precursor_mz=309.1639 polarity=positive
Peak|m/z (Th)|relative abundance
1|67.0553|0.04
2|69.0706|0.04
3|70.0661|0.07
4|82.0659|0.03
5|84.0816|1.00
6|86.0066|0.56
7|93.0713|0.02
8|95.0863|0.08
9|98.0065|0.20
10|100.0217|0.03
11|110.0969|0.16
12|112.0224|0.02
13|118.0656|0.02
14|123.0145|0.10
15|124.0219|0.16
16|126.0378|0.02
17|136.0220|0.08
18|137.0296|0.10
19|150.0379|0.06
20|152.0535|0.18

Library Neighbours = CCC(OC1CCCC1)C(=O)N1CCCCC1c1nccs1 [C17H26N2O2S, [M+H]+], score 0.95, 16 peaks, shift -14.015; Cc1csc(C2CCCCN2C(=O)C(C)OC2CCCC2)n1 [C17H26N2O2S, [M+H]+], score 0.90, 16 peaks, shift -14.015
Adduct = [M+H]+
Candidate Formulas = C24H20 (+0.4 ppm), C16H24N2O2S (+2.5 ppm), C15H26ClFO3 (+3.8 ppm), C13H20N6O3 (-9.9 ppm); 27 CHNOPSFCl formulas within 10 ppm
Formula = C16H24N2O2S
Smiles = CC(OC1CCCC1)C(=O)N1CCCCC1c1nccs1
Instrument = Bruker timsTOF Pro 2
Collision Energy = 60 eV
Ccs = 171.3
